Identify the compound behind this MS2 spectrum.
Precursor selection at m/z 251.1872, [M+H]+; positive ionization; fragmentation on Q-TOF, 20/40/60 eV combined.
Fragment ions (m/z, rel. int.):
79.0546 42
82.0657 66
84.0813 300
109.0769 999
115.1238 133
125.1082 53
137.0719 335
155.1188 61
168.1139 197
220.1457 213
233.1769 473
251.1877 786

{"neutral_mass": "250.1794", "precursor_ion": "C13H23N4O+", "fragments": "233.1769 C13H21N4+, 220.1457 C12H18N3O+, 137.0719 C7H9N2O+, 109.0769 C6H9N2+, 84.0813 C5H10N+", "neutral_losses": "H2O (water) to 233.1769; CH5N (methylamine) to 220.1457", "diagnostic_ions": "84.0813 = tetrahydropyridinium (piperidine type)", "formula": "C13H22N4O", "rdbe": "5", "groups": "amide; secondary amine; piperidine; pyrazole", "smiles": "n1c(C)cc(C)n1CC(=O)N1CCCC(NC)C1"}
